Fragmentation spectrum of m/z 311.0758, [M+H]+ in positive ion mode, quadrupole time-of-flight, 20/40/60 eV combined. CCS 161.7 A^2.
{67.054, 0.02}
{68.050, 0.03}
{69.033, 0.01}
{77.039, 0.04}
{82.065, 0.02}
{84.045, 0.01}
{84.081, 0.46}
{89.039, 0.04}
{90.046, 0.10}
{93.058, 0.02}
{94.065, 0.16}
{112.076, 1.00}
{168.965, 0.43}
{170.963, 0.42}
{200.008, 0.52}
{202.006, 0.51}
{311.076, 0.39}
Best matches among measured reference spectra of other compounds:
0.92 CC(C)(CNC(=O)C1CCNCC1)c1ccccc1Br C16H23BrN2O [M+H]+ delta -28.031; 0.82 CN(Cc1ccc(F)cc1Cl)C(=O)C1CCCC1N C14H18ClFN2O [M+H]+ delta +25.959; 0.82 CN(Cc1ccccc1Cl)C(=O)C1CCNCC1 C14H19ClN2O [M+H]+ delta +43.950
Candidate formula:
C14H19BrN2O
For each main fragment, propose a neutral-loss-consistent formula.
200.008 C8H11BrN+; 112.076 C6H10NO+; 84.081 C5H10N+
DBE:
6
Functional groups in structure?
amide; secondary amine; benzene ring; piperidine; aryl bromide
Resolved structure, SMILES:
CN(Cc1ccccc1Br)C(=O)C1CCNCC1
